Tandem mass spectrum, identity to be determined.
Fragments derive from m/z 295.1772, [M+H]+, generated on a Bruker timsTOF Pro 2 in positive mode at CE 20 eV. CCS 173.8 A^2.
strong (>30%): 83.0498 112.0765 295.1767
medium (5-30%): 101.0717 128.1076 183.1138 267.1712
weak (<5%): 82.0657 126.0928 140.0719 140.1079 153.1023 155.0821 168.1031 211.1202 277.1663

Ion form [M+H]+; neutral M computed as 295.1772 - 1.0073 = 294.1699.
Filtering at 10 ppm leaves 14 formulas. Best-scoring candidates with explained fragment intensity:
C14H22N4O3 +2.5 ppm, 100%
C9H23ClN8O +5.4 ppm, 96%
C8H23N8O2P +6.0 ppm, 100%
C9H20F2N8O -9.8 ppm, 88%
Tie-break: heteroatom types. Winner C14H22N4O3 (+2.5 ppm, RDBE 6); runner-up C8H23N8O2P needs more element kinds.
Going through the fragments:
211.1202 C9H15N4O2+, loss of C5H8O
140.1079 C8H14NO+, loss of C6H9N3O2
140.0719 C7H10NO2+, loss of C7H13N3O
128.1076 C7H14NO+, loss of C7H9N3O2
126.0928 C7H12NO+, loss of C7H11N3O2
112.0765 C6H10NO+, loss of C8H13N3O2
83.0498 C5H7O+, loss of C9H16N4O2
Hence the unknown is O=C(Cn1cc(CCCO)nn1)N1CCOCC1C1CC1, corresponding to C14H22N4O3.
